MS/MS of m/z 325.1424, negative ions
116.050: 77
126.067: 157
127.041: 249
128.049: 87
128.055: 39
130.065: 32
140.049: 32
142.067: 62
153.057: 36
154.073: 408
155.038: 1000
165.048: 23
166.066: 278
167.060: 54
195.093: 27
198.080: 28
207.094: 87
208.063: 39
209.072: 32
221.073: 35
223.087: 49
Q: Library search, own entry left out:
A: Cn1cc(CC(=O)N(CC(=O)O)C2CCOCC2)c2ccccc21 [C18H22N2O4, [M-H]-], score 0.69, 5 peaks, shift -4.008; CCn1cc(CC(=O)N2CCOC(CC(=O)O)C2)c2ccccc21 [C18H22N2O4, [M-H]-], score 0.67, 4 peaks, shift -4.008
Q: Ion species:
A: [M-H]-
Q: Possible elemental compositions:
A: C11H21F3N6S (-1.1 ppm), C16H18N6O2 (+1.7 ppm), C13H19FN6O3 (-1.8 ppm), C17H27O2PS (+8.4 ppm), C13H22N6O2S (-8.6 ppm); 47 CHNOPSFCl formulas within 10 ppm
Q: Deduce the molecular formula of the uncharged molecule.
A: C16H18N6O2
Q: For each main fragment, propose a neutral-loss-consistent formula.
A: 207.094 C14H11N2-; 154.073 C5H8N5O-; 128.049 C9H6N-; 127.041 C9H5N-; 126.067 C5H8N3O-
Q: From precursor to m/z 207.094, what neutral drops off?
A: C2H6N4O2
Q: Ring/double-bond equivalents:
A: 11
Q: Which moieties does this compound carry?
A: amide; benzene ring; indole; morpholine
Q: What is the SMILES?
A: Cn1cc(CC(=O)N2CCOC(c3nnn[nH]3)C2)c2ccccc21
Q: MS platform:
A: Bruker timsTOF Pro 2
Q: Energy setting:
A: 60 eV
Q: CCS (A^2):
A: 174.9
